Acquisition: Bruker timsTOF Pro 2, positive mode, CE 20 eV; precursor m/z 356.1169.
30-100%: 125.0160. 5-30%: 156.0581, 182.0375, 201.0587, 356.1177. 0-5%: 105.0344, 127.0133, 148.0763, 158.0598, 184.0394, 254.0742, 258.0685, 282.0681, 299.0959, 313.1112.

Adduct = [M+H]+
Neutral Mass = 355.1088
Precursor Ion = C19H19ClN3O2+
Fragments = 182.0375 C9H9ClNO+, 156.0581 C8H11ClN+, 125.0160 C7H6Cl+
Diagnostic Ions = 125.0160 = chlorobenzyl
Formula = C19H18ClN3O2
Rdbe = 12
Groups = urea; benzene ring; aryl chloride
Smiles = Cc1noc(-c2ccccc2)c1NC(=O)N(C)Cc1cccc(Cl)c1
